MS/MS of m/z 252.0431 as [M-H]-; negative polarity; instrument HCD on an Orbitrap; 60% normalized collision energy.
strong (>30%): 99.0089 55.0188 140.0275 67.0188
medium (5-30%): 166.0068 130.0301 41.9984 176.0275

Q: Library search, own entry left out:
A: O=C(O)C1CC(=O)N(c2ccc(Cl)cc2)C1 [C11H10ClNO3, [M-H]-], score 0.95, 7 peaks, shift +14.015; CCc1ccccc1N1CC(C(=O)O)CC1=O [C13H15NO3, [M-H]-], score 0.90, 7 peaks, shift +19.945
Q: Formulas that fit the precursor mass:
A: C11H12NO4P (-0.1 ppm), C12H12ClNO3 (-0.8 ppm), C7H12ClF4NO2 (+4.4 ppm); 13 CHNOPSFCl formulas within 5 ppm
Q: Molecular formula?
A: C12H12ClNO3
Q: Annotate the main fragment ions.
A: 166.0068 C8H5ClNO-, 140.0275 C7H7ClN-, 99.0089 C4H3O3-, 67.0188 C4H3O-, 55.0188 C3H3O-
Q: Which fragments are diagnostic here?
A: 41.9984 = cyanate
Q: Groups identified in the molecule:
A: carboxylic acid, lactam, benzene ring, aryl chloride
Q: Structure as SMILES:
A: Cc1ccc(Cl)cc1N1CC(C(=O)O)CC1=O
